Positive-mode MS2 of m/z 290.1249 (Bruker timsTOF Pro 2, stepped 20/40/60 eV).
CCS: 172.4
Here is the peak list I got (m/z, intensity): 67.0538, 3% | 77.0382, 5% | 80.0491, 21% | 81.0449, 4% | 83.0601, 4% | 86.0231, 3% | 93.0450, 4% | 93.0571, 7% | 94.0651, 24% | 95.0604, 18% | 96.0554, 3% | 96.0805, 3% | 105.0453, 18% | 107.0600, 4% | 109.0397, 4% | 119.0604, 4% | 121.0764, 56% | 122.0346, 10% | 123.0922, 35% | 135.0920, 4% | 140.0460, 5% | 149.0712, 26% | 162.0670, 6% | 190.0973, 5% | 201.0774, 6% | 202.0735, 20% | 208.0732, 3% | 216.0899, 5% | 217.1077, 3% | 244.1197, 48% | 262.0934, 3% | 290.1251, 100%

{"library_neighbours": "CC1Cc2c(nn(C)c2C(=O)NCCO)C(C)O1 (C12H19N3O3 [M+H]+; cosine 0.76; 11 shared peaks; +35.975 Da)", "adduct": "[M+H]+", "neutral_mass": "289.1175", "formula": "C13H15N5O3", "neutral_losses": "CH2O2 (formic acid (or H2O + CO)) to 244.1197", "smiles": "Cn1ncc(C2CC2)c1C(=O)Nc1cnn(CC(=O)O)c1"}
